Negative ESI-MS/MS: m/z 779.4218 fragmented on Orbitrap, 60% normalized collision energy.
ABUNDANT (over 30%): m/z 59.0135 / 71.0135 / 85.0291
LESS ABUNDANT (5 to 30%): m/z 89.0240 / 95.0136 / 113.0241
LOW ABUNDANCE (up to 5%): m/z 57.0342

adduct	[M-H]-
formula	C41H64O14
fragments	85.0291 C4H5O2-; 71.0135 C3H3O2-; 59.0135 C2H3O2-
smiles	CC1(C)CCC2(C(=O)O)CCC3(C)C(=CCC4C5(C)CCC(OC6OC(C(=O)O)C(OC7OCC(O)C(O)C7O)C(O)C6O)C(C)(C)C5CCC43C)C2C1O
